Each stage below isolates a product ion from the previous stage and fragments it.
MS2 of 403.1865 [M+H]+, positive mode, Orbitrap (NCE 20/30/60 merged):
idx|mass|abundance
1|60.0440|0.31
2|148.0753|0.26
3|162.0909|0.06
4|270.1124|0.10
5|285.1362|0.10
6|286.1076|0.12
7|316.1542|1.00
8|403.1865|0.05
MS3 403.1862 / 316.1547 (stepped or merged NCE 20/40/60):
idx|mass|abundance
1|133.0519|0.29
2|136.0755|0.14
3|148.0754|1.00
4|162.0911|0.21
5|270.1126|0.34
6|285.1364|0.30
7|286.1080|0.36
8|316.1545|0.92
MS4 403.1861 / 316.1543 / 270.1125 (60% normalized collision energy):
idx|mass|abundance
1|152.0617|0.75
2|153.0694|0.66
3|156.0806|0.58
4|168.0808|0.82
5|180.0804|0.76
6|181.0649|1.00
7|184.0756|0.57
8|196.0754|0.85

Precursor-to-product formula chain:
C21H27N2O6+, minus C3H5NO2 gives C18H22NO4+, minus C2H6O gives C16H16NO3+
Based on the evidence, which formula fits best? C21H26N2O6. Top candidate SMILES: COc1ccc(C=Cc2cc(OC)c(OC)c(OC)c2)cc1NC(=O)C(N)CO. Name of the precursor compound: Ombrabulin.
